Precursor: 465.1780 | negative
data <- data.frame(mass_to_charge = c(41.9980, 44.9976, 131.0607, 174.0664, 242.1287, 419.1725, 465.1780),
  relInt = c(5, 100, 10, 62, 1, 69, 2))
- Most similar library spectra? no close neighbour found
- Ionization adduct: [M+HCOO]-
- Possible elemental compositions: C22H32Cl2F2O (-0.1 ppm), C23H24N4O4 (+0.1 ppm), C15H29Cl2F3N6 (+3.6 ppm), C21H29FN4S2 (-4.7 ppm); 76 CHNOPSFCl formulas within 5 ppm
- Formula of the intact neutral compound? C23H24N4O4
- List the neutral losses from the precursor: CH2O2 (formic acid from the adduct) to 419.1725
- Report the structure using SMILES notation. Cc1ccccc1-c1noc(N2CCC(C(=O)NCc3ccc4c(c3)OCO4)CC2)n1
- What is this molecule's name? N-[(2H-1,3-BENZODIOXOL-5-YL)METHYL]-1-[3-(2-METHYLPHENYL)-1,2,4-OXADIAZOL-5-YL]PIPERIDINE-4-CARBOXAMIDE
- Which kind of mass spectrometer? Orbitrap ID-X
- Which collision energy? NCE 15/20/60 merged
